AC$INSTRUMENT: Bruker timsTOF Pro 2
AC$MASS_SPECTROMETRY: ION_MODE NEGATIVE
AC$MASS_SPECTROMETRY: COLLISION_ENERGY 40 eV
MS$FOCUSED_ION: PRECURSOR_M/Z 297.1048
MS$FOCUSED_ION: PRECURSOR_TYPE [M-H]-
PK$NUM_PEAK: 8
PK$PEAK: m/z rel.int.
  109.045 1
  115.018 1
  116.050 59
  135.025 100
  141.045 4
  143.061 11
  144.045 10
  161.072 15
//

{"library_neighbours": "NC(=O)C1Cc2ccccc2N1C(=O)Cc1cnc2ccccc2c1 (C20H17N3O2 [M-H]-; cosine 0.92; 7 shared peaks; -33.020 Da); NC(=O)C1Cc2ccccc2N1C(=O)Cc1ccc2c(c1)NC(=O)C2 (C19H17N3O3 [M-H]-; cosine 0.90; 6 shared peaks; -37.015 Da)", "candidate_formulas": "C9H17ClF2N6O (+0.1 ppm), C17H15FN2O2 (+1.1 ppm), C16H20ClFO2 (-5.1 ppm), C10H12F2N8O (+6.2 ppm), C10H20FN2O5P (+9.0 ppm); 37 CHNOPSFCl formulas within 10 ppm", "formula": "C17H15FN2O2", "fragments": "161.072 C9H9N2O-; 144.045 C9H6NO-; 143.061 C9H7N2-; 141.045 C9H5N2-; 135.025 C8H4FO-; 116.050 C8H6N-", "smiles": "NC(=O)C1Cc2ccccc2N1C(=O)Cc1ccc(F)cc1"}
